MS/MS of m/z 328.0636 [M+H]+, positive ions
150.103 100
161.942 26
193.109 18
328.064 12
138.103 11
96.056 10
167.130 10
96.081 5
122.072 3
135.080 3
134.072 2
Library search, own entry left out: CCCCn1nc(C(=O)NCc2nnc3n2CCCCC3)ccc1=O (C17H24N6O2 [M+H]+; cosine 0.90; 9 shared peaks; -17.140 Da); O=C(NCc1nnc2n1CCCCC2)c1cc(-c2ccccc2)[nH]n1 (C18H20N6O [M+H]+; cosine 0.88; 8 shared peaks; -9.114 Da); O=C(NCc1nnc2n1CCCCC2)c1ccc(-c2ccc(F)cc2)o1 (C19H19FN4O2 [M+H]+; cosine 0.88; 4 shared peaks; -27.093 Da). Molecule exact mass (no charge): 327.0557. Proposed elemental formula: C12H14ClN5O2S. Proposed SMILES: O=C(NCc1nnc2n1CCCCC2)c1snc(O)c1Cl. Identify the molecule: 4-chloro-3-hydroxy-N-({5H,6H,7H,8H,9H-[1,2,4]triazolo[4,3-a]azepin-3-yl}methyl)-1,2-thiazole-5-carboxamide. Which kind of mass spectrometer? Bruker timsTOF Pro 2. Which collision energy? 40 eV. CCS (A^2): 175.2.
